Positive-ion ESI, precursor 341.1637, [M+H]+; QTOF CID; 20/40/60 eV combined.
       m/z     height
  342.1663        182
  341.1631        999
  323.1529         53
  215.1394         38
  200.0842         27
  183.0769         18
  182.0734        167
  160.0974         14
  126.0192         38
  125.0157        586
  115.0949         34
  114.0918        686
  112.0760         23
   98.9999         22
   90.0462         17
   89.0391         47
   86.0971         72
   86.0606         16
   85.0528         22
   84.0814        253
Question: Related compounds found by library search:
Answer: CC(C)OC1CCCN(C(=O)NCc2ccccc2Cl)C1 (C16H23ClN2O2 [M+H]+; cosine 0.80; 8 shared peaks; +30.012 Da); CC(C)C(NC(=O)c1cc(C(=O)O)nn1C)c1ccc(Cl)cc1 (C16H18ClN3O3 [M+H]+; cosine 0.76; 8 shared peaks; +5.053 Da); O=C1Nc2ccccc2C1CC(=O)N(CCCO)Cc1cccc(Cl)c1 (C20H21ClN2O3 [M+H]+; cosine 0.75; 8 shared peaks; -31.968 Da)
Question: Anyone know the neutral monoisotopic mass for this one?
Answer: 340.1554
Question: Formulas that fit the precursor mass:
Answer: C17H25ClN2O3 (+3.1 ppm), C12H26Cl2N6O (+5.6 ppm), C14H29ClN2O3S (-6.8 ppm), C15H24F4N2S (-9.4 ppm); 48 CHNOPSFCl formulas within 10 ppm
Question: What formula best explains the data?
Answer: C17H25ClN2O3
Question: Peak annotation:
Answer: 323.1529 C17H24ClN2O2+; 215.1394 C10H19N2O3+; 182.0734 C10H13ClN+; 125.0157 C7H6Cl+; 114.0918 C6H12NO+; 89.0391 C7H5+; 86.0971 C5H12N+; 84.0814 C5H10N+
Question: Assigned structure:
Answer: c1(CN(CCCO)C(=O)C2CN(CC)CCO2)cccc(Cl)c1
Question: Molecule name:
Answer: N-[(3-chlorophenyl)methyl]-4-ethyl-N-(3-hydroxypropyl)morpholine-2-carboxamide
